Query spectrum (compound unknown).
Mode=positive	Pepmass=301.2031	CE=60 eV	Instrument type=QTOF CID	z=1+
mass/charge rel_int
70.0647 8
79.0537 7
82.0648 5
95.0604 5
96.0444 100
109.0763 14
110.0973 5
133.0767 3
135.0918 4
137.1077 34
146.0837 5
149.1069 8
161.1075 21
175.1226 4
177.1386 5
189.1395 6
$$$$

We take [M+H]+, so the intact neutral weighs 301.2031 - 1.0073 = 300.1958 Da.
We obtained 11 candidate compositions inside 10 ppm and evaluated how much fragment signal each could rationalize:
C14H25FN4O2 -1.1 ppm, 83%
C17H24N4O +2.7 ppm, 100%
C15H29N2O2P -2.8 ppm, 83%
C10H21FN10 +7.8 ppm, 100%
C14H28N4OS -8.5 ppm, 83%
Both C17H24N4O and C10H21FN10 account for the product ions equally. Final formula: C17H24N4O (+2.7 ppm, RDBE 8).
Consistent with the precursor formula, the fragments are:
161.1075 C10H13N2+, loss of C7H12N2O
149.1069 C9H13N2+, loss of C8H12N2O
137.1077 C8H13N2+, loss of C9H12N2O
109.0763 C6H9N2+, loss of C11H16N2O
96.0444 C5H6NO+, loss of C12H19N3
Annotation: C1CCc2nc(C3CCCN3Cc3ncc(C)o3)n(C)c2C1, C17H24N4O
